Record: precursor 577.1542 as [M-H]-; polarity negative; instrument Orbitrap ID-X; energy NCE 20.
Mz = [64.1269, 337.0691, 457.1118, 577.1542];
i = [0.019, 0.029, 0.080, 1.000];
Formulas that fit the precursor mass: C20H33Cl2N10O2PS (-1.5 ppm), C28H27F5N4S2 (+3.0 ppm), C27H30O14 (-3.6 ppm); 402 CHNOPSFCl formulas within 5 ppm. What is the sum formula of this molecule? C27H30O14. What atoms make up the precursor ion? C27H29O14-. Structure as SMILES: O=c1cc(-c2ccccc2)oc2c(C3OC(CO)C(O)C(O)C3O)c(O)c(C3OC(CO)C(O)C(O)C3O)c(O)c12. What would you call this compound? chrisin-6,8-C-glycoside. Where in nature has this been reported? Passiflora quadrangularis, Lychnophora ericoides.
